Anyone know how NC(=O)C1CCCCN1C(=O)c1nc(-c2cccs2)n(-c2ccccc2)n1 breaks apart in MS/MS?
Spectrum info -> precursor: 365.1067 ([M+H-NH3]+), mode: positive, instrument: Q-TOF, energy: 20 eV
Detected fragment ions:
mz,intensity
179.0884,3
254.0366,5
254.0614,15
337.1121,100
